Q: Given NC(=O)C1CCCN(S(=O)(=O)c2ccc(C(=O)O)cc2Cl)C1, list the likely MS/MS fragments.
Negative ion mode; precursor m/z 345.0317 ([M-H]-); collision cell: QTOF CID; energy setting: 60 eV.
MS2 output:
M/Z|Abundance|ion
111.001|100|C6H4Cl-
174.963|66|C6H4ClO2S-
189.972|24|C6H5ClNO2S-
126.012|23|
127.089|12|C6H11N2O-
189.978|8|
63.963|7|O2S-
64.972|5|HO2S-
Ion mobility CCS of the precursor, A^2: 167.8
